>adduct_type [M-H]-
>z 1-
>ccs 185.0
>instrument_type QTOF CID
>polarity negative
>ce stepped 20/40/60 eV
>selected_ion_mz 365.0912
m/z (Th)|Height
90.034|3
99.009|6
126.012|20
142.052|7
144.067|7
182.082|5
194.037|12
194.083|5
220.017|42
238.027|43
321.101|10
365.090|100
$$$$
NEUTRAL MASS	366.0982
FRAGMENTS	321.101 C16H18ClN2O3-; 220.017 C11H7ClNO2-; 194.037 C10H9ClNO-; 144.067 C6H10NO3-; 126.012 C6H5ClN-
FORMULA	C17H19ClN2O5
SMILES	O=C(O)CC1CN(C(=O)C2CC(=O)N(c3ccccc3Cl)C2)CCO1
NAME	2-{4-[1-(2-chlorophenyl)-5-oxopyrrolidine-3-carbonyl]morpholin-2-yl}acetic acid
